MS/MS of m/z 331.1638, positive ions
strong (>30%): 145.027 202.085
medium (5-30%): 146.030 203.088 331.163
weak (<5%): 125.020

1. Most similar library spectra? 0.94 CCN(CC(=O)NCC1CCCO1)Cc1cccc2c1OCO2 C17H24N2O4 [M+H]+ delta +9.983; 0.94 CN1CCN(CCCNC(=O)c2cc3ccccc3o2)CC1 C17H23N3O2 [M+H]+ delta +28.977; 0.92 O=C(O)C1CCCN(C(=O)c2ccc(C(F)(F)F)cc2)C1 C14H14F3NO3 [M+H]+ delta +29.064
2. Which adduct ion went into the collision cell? [M+H]+
3. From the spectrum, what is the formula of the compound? C16H21F3N2O2
4. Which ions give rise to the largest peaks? 202.085 C10H11F3N+; 145.027 C7H4F3+
5. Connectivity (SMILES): CC(C(=O)NCC1CCCO1)N(C)Cc1cc(F)c(F)c(F)c1
6. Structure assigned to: 2-{methyl[(3,4,5-trifluorophenyl)methyl]amino}-N-[(oxolan-2-yl)methyl]propanamide
7. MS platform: Bruker timsTOF Pro 2
8. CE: 20/40/60 eV combined
9. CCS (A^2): 178.3
